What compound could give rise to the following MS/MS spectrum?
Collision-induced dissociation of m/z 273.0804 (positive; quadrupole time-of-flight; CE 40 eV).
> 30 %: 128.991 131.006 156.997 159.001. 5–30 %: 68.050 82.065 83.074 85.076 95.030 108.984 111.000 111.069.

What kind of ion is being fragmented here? [M+H]+. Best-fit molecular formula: C12H14ClFN2O2. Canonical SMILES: Fc1ccc(OCC(=O)N2CCC(N)C2)cc1Cl.
